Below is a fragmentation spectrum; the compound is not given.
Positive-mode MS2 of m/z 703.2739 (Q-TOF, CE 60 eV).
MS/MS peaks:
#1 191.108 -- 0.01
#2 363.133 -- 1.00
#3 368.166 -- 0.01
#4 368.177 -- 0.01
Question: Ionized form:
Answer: [2M+Na]+
Question: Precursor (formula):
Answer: C38H40N4NaO8+
Question: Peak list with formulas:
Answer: 363.133 C19H20N2NaO4+
Question: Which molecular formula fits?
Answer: C19H20N2O4
Question: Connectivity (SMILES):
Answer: COC(=O)c1ccc(NC(=O)CC(NC(C)=O)c2ccccc2)cc1
